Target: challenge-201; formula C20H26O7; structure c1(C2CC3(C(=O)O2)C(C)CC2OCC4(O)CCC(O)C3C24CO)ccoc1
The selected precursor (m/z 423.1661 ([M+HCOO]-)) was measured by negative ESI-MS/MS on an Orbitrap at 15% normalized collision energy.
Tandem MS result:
mz        Relative
44.9979   8
329.1379  3
377.1588  100
423.1645  10
